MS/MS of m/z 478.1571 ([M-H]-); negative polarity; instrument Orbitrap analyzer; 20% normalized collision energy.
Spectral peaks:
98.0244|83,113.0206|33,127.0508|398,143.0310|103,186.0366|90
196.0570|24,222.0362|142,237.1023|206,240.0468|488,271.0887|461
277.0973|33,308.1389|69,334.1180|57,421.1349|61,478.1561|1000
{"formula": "C26H23F2N3O4", "class": "Carboxylic acids and derivatives / Amino acids, peptides, and analogues", "smiles": "CC(NC(=O)C(O)c1cc(F)cc(F)c1)C(=O)NC1C(=O)N(C)c2ccccc2-c2ccccc21"}
